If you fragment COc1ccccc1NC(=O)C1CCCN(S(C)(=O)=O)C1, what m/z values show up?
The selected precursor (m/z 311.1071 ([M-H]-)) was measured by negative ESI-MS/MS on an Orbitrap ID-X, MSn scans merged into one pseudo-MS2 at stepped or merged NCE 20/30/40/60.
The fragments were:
# Ion m/z	Abundance	ion
41.9984	86	CNO-
83.0502	95	C5H7O-
107.0377	453	C6H5NO-
120.0124	47	C3H6NO2S-
122.0612	616	C7H8NO-
134.0248	320	C7H4NO2-
233.1294	999	C13H17N2O2-
311.1065	219	C14H19N2O4S-
